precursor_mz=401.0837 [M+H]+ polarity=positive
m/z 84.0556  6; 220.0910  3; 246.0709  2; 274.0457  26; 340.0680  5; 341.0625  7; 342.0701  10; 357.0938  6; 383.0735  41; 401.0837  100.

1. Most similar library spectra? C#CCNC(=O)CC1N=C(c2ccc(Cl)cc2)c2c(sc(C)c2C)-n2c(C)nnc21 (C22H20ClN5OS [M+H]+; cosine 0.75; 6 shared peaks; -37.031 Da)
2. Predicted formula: C19H17ClN4O2S
3. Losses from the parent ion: H2O (water) to 383.0735; C2H4O2 (acetic acid) to 341.0625
4. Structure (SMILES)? Clc1ccc(C2=NC(CC(=O)O)c3nnc(C)n3-c3sc(C)c(C)c32)cc1
5. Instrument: Orbitrap ID-X
6. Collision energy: 20% (normalized)
